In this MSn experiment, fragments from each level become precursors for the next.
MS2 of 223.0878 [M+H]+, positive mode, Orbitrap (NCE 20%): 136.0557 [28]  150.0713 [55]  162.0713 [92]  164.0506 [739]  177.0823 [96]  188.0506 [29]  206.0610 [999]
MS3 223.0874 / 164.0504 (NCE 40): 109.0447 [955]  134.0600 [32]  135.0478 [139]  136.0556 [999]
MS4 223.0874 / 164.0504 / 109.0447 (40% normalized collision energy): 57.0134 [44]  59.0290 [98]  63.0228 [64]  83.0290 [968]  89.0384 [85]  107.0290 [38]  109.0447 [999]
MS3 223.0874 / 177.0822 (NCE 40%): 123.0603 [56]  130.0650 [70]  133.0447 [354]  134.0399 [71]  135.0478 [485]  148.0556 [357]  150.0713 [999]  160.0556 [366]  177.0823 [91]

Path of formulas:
C11H12FN2O2+, minus C2H5NO gives C9H7FNO+, minus C2HNO gives C7H6F+
C11H12FN2O2+, minus CH2O2 gives C10H10FN2+
Q: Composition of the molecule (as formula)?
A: C11H11FN2O2
Q: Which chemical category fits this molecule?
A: Indoles and derivatives
Q: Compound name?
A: 6-Fluoro-DL-tryptophan
Q: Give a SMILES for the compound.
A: NC(Cc1c[nH]c2cc(F)ccc12)C(=O)O
